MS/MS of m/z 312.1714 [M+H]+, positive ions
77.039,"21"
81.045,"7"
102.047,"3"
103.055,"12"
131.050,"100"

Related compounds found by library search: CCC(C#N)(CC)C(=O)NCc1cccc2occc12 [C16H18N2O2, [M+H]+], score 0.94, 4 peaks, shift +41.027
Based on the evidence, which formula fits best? C18H21N3O2
Neutral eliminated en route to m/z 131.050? C9H15N3O
Compound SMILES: CCn1nccc1C1OCCC1NCc1ccc2occc2c1
Q: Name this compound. (2S,3S)-N-[(1-benzofuran-5-yl)methyl]-2-(1-ethyl-1H-pyrazol-5-yl)oxolan-3-amine
MS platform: Bruker timsTOF Pro 2
Collision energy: 60 eV
Collision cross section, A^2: 174.3
